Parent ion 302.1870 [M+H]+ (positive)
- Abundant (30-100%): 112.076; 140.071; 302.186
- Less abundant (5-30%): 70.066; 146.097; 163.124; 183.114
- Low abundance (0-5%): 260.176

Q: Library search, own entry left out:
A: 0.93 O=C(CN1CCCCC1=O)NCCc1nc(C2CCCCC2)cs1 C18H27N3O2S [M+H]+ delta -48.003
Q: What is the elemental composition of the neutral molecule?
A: C17H23N3O2
Q: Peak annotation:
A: 163.124 C10H15N2+, 140.071 C7H10NO2+, 112.076 C6H10NO+
Q: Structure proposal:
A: c1ccc2c(c1)N(C)CCN(C(=O)C1CCCN1C(C)=O)C2
Q: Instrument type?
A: Bruker timsTOF Pro 2
Q: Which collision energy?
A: 20 eV
Q: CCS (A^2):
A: 165.7
